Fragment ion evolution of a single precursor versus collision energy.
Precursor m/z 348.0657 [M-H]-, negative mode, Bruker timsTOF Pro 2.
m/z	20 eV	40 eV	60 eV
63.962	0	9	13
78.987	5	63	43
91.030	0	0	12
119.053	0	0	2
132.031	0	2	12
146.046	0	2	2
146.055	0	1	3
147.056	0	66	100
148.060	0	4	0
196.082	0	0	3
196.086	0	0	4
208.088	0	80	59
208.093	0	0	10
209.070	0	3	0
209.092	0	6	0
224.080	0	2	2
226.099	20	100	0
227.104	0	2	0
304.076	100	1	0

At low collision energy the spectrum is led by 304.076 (C14H14N3O3S-); at high energy, 147.056 (C8H7N2O-) takes over.
Fragments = 304.076 C14H14N3O3S-, 226.099 C13H12N3O-, 208.088 C13H10N3-, 147.056 C8H7N2O-, 91.030 C5H3N2-, 78.987 CH3O2S-, 63.962 O2S-
Formula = C15H15N3O5S
Smiles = Cc1ccc(NS(C)(=O)=O)c(NC(=O)c2cccc(C(=O)O)n2)c1
